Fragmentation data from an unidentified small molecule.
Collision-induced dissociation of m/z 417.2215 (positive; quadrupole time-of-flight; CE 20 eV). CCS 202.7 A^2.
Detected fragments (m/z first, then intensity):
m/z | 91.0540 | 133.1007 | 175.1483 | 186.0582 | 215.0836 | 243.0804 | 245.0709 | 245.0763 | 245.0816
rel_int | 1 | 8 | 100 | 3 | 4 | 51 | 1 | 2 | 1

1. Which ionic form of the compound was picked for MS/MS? [M+H]+
2. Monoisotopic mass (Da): 416.2134
3. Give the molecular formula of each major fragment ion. 215.0836 C9H15N2O2S+; 175.1483 C13H19+; 133.1007 C10H13+
4. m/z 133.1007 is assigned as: C10H13+
5. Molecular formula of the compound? C23H32N2O3S
6. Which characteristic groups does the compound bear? amide; secondary amine; benzene ring
7. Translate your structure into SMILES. Cc1ccc(S(C)(=O)=O)cc1NC(=O)CNC(c1ccc(C(C)C)cc1)C(C)C
